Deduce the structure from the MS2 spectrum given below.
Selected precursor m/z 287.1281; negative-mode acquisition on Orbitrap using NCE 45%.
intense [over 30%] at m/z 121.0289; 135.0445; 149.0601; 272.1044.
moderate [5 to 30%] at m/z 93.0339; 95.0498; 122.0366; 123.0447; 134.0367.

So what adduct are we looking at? [M-H]-. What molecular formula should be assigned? C17H20O4. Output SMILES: COc1ccc(CCC(O)c2cccc(O)c2)cc1OC. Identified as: (R)-3-(3-(3,4-DIMETHOXYPHENYL)-1-HYDROXYPROPYL)PHENOL.
